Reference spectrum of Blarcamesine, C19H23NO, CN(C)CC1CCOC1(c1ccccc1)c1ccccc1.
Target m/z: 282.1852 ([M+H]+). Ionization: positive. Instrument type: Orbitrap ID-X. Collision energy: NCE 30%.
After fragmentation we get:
m/z (Th) & Abund & Annotation \\
55.0543 & 3 & C4H7+ \\
58.0651 & 100 & C3H8N+ \\
105.0335 & 2 & C7H5O+ \\
183.0809 & 6 & C13H11O+ \\
282.1862 & 5 & C19H24NO+ \\
